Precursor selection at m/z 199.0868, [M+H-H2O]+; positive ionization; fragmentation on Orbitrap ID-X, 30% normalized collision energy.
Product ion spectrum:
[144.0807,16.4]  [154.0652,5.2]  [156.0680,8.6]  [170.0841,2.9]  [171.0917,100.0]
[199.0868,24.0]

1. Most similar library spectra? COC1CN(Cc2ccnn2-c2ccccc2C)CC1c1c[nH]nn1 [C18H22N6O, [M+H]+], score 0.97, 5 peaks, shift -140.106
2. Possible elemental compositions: C12H12N2O2 (+1.0 ppm), C7H15F3N2S (-3.3 ppm), C9H16ClF3 (+3.8 ppm), C9H13FN2O3 (-4.3 ppm); 5 CHNOPSFCl formulas within 5 ppm
3. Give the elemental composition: C12H12N2O2
4. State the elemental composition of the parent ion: C12H11N2O+
5. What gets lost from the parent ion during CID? CO (carbon monoxide) to 171.0917
6. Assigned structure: c1ccc2c(c1)c(C1CC1C(=O)O)nn2C
